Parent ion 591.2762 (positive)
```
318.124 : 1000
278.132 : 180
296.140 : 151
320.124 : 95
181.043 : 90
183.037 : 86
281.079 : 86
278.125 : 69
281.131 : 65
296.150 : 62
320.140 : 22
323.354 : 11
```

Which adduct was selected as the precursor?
[2M+H]+
Mass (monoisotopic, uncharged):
295.1339
Which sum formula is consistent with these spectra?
C16H22ClNO2
Suggested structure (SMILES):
O=C(CCCc1ccc(Cl)cc1)NCC1CCCC1O
Which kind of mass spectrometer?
Bruker timsTOF Pro 2
Collision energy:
stepped 20/40/60 eV
CCS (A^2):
236.1
